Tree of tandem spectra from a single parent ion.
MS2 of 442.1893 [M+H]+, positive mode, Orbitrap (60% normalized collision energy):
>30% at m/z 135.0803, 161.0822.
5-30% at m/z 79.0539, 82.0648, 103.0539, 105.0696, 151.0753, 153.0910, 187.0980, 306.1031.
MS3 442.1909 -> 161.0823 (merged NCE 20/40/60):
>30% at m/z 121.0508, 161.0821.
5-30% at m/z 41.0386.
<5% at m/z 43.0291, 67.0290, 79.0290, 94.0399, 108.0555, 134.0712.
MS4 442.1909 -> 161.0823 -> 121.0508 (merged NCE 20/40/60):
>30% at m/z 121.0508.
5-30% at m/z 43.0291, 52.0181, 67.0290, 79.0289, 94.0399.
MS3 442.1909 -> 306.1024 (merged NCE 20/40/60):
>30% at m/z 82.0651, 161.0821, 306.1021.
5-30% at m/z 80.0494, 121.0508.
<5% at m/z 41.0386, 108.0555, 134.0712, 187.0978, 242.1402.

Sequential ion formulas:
C22H28N5O3S+ -(C14H19NO3S)-> C8H9N4+ -(C3H4)-> C5H5N4+
Formula	C22H27N5O3S
Smiles	COc1cc(C)c(S(=O)(=O)N2CCC(c3nnc4ccc(C5CC5)nn34)CC2)cc1C
